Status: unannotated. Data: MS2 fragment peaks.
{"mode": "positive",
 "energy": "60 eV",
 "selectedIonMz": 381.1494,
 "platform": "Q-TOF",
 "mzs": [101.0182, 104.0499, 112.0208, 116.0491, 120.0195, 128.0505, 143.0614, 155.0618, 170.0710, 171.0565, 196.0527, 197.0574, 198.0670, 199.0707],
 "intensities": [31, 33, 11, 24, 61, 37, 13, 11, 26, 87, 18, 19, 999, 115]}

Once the [M+H]+ adduct is accounted for, M = 381.1494 - 1.0073 = 380.1421 Da.
Formula: C19H20N6OS, +0.5 ppm, RDBE 13 (one of 118 candidates at 10 ppm).
So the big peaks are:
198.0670 C11H8N3O+, loss of C8H13N3S
120.0195 C5H2N3O+, loss of C14H19N3S
101.0182 C3H5N2S+, loss of C16H16N4O
Cleavage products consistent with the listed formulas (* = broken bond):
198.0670 *C(=O)Nc1cnc(-c2ccccc2)nc1
120.0195 *C(=O)Nc1cnc(*)nc1
101.0182 *Nc1nccs1
Best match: O=C(Nc1cnc(-c2ccccc2)nc1)N1CCC(Nc2nccs2)CC1 [C19H20N6OS]
